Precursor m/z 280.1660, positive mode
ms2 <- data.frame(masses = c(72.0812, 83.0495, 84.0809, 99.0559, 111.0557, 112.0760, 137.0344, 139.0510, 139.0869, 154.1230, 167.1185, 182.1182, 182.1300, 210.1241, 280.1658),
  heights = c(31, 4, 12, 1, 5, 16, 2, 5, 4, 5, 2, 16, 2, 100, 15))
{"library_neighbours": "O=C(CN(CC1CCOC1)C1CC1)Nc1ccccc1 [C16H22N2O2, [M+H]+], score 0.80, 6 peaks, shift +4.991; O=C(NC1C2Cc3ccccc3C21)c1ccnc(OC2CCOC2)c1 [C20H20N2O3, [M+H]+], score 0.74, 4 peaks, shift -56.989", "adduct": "[M+H]+", "neutral_mass": "279.1583", "candidate_formulas": "C14H21N3O3 (+1.5 ppm), C13H26ClNO3 (-5.0 ppm), C8H22N7O2P (+5.2 ppm), C12H18FN7 (-7.3 ppm); 10 CHNOPSFCl formulas within 10 ppm", "formula": "C14H21N3O3", "precursor_ion": "C14H22N3O3+", "fragments": "210.1241 C10H16N3O2+, 182.1182 C10H16NO2+, 112.0760 C6H10NO+, 84.0809 C5H10N+, 72.0812 C4H10N+", "rdbe": "6", "smiles": "Cc1cc(NC(=O)CN(CC2CCOC2)C2CC2)no1", "instrument": "Bruker timsTOF Pro 2", "collision_energy": "20 eV", "ccs": "166.3"}
